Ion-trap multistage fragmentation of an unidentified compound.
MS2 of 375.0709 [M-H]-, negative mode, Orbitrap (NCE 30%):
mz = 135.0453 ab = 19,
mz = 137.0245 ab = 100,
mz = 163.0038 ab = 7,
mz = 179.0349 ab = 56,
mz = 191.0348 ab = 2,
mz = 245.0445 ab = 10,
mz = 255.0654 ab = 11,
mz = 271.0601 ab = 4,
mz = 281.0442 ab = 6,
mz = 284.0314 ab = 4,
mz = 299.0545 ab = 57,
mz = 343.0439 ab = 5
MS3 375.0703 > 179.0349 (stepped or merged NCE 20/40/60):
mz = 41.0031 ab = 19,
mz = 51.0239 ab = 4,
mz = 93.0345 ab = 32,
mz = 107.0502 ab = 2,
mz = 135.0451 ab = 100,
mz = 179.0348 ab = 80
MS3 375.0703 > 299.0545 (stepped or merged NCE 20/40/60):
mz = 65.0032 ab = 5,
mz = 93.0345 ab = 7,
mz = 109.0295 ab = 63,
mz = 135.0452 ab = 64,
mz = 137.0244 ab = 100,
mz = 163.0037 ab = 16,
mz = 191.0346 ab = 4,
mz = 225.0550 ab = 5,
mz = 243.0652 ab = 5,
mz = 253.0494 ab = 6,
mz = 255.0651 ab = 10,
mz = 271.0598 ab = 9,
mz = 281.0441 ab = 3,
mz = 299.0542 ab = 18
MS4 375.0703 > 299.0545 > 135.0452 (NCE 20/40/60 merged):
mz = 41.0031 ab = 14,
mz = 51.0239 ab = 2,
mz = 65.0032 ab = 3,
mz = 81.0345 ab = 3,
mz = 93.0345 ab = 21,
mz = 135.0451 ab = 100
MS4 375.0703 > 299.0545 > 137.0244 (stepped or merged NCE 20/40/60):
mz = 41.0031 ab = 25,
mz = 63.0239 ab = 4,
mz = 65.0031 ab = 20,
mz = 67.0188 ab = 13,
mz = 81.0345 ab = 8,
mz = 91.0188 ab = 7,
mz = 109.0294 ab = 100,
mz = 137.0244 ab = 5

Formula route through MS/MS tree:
C18H15O9- -(C9H8O5)-> C9H7O4-
C18H15O9- -(C2H4O3)-> C16H11O6- -(C8H4O4)-> C8H7O2-
C18H15O9- -(C2H4O3)-> C16H11O6- -(C9H6O3)-> C7H5O3-
{"formula": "C18H16O9", "smiles": "COCc1c(O)c(C(=O)O)c(C)c2c1OC(=O)c1c(C)cc(O)c(O)c1O2"}
